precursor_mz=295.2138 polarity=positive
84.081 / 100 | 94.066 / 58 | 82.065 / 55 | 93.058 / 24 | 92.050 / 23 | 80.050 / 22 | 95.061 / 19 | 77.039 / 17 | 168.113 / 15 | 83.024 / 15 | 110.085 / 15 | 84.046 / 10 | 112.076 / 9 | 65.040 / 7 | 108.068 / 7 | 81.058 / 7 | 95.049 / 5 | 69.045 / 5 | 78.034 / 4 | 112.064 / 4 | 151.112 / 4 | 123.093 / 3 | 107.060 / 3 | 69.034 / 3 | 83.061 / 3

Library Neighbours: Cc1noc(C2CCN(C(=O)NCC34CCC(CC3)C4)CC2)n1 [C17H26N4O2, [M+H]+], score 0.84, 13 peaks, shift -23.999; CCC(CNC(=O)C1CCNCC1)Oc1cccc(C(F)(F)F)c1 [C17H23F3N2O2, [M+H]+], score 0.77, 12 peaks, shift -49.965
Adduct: [M+H]+
Candidate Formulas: C12H27FN4O3 (-0.7 ppm), C13H31N2O3P (-2.4 ppm), C15H26N4O2 (+3.2 ppm), C8H23FN10O (+8.5 ppm); 10 CHNOPSFCl formulas within 10 ppm
Formula: C15H26N4O2
Smiles: CCC(CC)CNC(=O)N1CCC(c2nc(C)no2)CC1
Instrument: Bruker timsTOF Pro 2
Collision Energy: 60 eV
Ccs: 171.6
